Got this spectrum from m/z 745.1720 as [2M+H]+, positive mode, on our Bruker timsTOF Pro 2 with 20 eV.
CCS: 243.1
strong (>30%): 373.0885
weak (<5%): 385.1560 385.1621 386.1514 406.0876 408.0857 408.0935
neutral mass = 372.0814
formula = C15H20N2O5S2
